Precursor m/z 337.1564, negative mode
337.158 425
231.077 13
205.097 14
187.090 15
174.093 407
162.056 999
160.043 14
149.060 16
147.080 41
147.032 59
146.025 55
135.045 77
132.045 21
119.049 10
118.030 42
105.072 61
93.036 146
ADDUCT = [M-H]-
CANDIDATE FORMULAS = C13H22N8OS (-0.2 ppm), C15H25F3N2OS (-0.9 ppm), C20H22N2O3 (+1.9 ppm), C10H20F6N6 (-5.0 ppm), C7H22ClF3N10 (-9.7 ppm); 44 CHNOPSFCl formulas within 10 ppm
FORMULA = C20H22N2O3
PRECURSOR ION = C20H21N2O3-
FRAGMENTS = 174.093 C11H12NO-; 162.056 C9H8NO2-; 147.032 C8H5NO2-; 146.025 C8H4NO2-; 135.045 C8H7O2-; 118.030 C7H4NO-; 105.072 C8H9-; 93.036 C6H5O-
GROUPS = amide, phenol, benzene ring, piperazine
SMILES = Cc1cccc(C(=O)N2CCN(C(=O)c3cccc(O)c3)CC2)c1C
INSTRUMENT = Bruker timsTOF Pro 2
COLLISION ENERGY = 40 eV
CCS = 193.7
